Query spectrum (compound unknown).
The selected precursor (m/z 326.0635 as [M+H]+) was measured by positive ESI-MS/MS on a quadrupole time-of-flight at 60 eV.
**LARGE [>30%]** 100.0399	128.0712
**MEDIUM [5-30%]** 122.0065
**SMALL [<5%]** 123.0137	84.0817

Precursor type [M+H]+; M(neutral) = 326.0635 - 1.0073 = 325.0562 Da.
83 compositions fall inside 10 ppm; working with C13H15N3O3S2 (+2.3 ppm; RDBE 8).
Proposed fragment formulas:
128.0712 C6H10NO2+, loss of C7H6N2OS2
123.0137 C6H5NS+, loss of C7H11N2O3S
122.0065 C6H4NS+, loss of C7H12N2O3S
100.0399 C4H6NO2+, loss of C9H10N2OS2
84.0817 C5H10N+, loss of C8H6N2O3S2
Rough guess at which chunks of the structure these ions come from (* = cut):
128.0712 *CCCN1CCOC1=O
100.0399 *CN1CCOC1=O
This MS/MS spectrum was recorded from Cc1ccsc1-c1nnc(SCCCN2CCOC2=O)o1, which has the formula C13H15N3O3S2.
